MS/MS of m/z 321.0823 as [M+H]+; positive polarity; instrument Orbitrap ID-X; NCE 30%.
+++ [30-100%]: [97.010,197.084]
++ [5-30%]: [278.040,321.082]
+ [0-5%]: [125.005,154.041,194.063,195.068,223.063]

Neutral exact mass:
320.0750
Best-matching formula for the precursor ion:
C16H18ClN2OS+
Annotated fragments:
278.040 C14H13ClNOS+; 197.084 C10H14ClN2+; 195.068 C10H12ClN2+; 194.063 C10H12NOS+; 154.041 C8H9ClN+; 97.010 C5H5S+
How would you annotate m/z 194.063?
C10H12NOS+
For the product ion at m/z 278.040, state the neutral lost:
C2H5N
Q: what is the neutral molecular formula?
C16H17ClN2OS
RDBE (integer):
9
What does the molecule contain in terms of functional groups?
amide; aniline nitrogen; benzene ring; piperazine; thiophene; aryl chloride
Structure, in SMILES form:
C1CN(C(=O)Cc2cccs2)CCN1c1cccc(Cl)c1
